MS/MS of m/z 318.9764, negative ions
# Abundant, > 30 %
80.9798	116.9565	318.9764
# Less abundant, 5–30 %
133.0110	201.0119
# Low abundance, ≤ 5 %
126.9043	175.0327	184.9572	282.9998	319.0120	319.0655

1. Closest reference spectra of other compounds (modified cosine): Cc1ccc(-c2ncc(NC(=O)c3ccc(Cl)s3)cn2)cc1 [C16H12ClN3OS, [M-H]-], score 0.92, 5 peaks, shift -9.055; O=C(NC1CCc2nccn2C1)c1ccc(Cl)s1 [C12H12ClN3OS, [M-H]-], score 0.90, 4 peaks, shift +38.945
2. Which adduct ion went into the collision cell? [M-H]-
3. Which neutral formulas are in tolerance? C8HF4N6O2P (+0.6 ppm), C16H10Cl2OS (+2.3 ppm), C7H6ClFN8S2 (+2.3 ppm), C14H9ClN2OS2 (-2.5 ppm), C12ClF3N6 (+3.7 ppm); 48 CHNOPSFCl formulas within 5 ppm
4. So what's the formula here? C14H9ClN2OS2
5. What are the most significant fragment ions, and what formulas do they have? 282.9998 C14H7N2OS2-, 116.9565 C4H2ClS-, 80.9798 C4HS-
6. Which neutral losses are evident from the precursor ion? ClH (hydrogen chloride) to 282.9998
7. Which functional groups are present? amide; benzene ring; thiophene; thiazole; aryl chloride
8. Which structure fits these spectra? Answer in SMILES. O=C(Nc1nc(-c2ccccc2)cs1)c1ccc(Cl)s1
9. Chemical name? 5-chloro-N-(4-phenyl-1,3-thiazol-2-yl)thiophene-2-carboxamide
10. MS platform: Orbitrap ID-X
11. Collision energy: stepped or merged NCE 20/45/60
